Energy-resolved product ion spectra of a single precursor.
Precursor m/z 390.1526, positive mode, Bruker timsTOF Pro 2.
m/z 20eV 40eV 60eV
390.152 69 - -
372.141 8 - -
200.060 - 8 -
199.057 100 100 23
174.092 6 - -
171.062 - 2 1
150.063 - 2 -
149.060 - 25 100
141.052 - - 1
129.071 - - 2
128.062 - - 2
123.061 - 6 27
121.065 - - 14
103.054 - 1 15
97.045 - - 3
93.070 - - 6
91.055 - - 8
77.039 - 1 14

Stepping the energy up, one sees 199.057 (C10H9F2O2+) lose its lead to 149.060 (C9H9O2+).
Ion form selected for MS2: [M+H]+
Provide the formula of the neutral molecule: C21H21F2NO4
Predicted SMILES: Cc1cc(C(=O)N2CC(C(=O)O)C(c3ccccc3)C2)cc(C)c1OC(F)F
